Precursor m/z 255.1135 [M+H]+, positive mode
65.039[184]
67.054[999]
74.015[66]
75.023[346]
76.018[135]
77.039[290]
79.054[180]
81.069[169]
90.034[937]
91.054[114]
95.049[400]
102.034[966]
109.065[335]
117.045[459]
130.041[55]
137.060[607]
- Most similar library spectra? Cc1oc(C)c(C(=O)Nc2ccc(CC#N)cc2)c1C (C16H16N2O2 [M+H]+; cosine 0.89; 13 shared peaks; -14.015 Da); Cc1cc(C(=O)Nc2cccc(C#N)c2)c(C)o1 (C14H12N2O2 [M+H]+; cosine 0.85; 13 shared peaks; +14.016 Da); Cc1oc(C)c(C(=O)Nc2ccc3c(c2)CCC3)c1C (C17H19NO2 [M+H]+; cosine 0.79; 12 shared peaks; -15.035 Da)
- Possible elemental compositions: C12H15FN2O3 (-1.8 ppm), C15H14N2O2 (+2.7 ppm), C9H16F2N2O4 (-6.3 ppm), C8H11FN8O (+8.8 ppm); 18 CHNOPSFCl formulas within 10 ppm
- Neutral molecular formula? C15H14N2O2
- Assign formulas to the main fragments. 137.060 C8H9O2+; 117.045 C7H5N2+; 109.065 C7H9O+; 102.034 C7H4N+; 95.049 C6H7O+; 90.034 C6H4N+; 75.023 C6H3+; 67.054 C5H7+
- Diagnostic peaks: 77.039 = phenyl
- What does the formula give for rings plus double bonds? 10
- Any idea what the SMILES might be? N#Cc1cccc(NC(=O)c2c(C)oc(C)c2C)c1
- What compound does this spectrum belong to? N-(3-cyanophenyl)-2,4,5-trimethylfuran-3-carboxamide
- Which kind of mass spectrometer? Bruker timsTOF Pro 2
- Energy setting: 60 eV
- Collision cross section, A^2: 163.3
